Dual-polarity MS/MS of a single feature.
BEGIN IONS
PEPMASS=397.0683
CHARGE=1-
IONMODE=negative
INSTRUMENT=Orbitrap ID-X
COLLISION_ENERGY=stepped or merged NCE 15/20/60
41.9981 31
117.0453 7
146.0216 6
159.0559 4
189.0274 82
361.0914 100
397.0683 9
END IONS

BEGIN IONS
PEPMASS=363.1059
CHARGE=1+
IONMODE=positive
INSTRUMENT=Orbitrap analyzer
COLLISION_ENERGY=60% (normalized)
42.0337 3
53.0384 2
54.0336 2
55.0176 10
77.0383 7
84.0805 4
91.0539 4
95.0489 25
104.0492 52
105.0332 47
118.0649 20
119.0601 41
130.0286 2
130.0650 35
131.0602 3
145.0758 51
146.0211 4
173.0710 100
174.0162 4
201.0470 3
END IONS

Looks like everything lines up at 362.0989 from 397.0683 as [M+Cl]-, 362.0986 from 363.1059 as [M+H]+ neutral.
{"formula": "C17H13F3N4O2", "fragments": "from the [M+H]+ precursor, 173.0710 C10H9N2O+, 145.0758 C9H9N2+, 119.0601 C7H7N2+, 77.0383 C6H5+, 55.0176 C3H3O+", "smiles": "O=C(NCCc1nnc(-c2ccccc2)o1)c1ccnc(C(F)(F)F)c1"}
